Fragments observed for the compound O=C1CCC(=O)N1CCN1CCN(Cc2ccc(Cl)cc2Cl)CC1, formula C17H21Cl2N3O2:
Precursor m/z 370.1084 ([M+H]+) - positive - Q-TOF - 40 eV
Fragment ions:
- Big peaks (over 30%): 99.0923; 158.9766
- Mid-size peaks (5 to 30%): 84.0687; 111.0923; 126.0555; 210.1245; 370.1099
- Small peaks (up to 5%): 169.0979
